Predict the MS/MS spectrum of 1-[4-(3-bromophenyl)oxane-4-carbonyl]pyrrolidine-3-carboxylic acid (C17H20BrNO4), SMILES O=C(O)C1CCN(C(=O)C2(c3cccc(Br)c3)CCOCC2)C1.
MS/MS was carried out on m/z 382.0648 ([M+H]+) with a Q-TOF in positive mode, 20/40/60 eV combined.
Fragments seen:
104.062 (7) / 115.055 (8) / 129.070 (15) (C10H9+) / 130.078 (39) (C10H10+) / 141.070 (5) (C11H9+) / 142.078 (17) (C11H10+) / 168.966 (35) (C7H6Br+) / 180.966 (12) (C8H6Br+) / 182.981 (13) (C8H8Br+) / 194.981 (11) (C9H8Br+) / 208.996 (11) (C10H10Br+) / 220.998 (8) (C11H10Br+) / 239.007 (100) (C11H12BrO+) / 382.065 (55) (C17H21BrNO4+)
